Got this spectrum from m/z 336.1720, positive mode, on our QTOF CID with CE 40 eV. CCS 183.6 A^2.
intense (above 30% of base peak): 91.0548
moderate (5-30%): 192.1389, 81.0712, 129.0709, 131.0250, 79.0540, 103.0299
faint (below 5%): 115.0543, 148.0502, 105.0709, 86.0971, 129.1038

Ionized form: [M+H]+. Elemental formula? C20H21N3O2. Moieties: amide, alcohol, nitrile, benzene ring, pyridine. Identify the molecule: N-benzyl-5-cyano-N-[(1-hydroxycyclopentyl)methyl]pyridine-2-carboxamide. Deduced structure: N#Cc1ccc(C(=O)N(Cc2ccccc2)CC2(O)CCCC2)nc1.
